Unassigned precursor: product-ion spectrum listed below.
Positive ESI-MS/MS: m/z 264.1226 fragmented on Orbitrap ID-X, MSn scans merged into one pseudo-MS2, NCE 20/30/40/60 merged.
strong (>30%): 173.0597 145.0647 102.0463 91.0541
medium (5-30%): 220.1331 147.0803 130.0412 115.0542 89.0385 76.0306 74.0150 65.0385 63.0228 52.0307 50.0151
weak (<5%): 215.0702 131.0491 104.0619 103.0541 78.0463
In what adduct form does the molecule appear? [M+H]+. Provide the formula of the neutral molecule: C14H17NO4. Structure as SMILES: COc1ccc(C2C(C(=O)O)CCC(=O)N2C)cc1.
